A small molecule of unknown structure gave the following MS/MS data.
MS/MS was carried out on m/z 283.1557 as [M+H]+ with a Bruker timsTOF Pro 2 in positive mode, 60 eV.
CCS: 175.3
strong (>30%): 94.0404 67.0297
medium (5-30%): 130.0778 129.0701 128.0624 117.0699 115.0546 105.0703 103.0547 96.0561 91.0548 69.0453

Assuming [M+H]+, subtracting the adduct gives 283.1557 - 1.0073 = 282.1484 Da for the neutral.
19 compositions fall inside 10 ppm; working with C16H18N4O (+1.3 ppm; RDBE 10).
What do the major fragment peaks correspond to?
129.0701 C10H9+, loss of C6H10N4O
115.0546 C9H7+, loss of C7H12N4O
105.0703 C8H9+, loss of C8H10N4O
96.0561 C4H6N3+, loss of C12H13NO
94.0404 C4H4N3+, loss of C12H15NO
These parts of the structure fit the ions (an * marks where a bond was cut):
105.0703 *C(*)c1ccccc1C
96.0561 *c1nccnc1N
94.0404 *c1nccnc1N
Formula C16H18N4O - structure c1cnc(N)c(C(=O)N2CCC(c3ccccc3C)C2)n1.
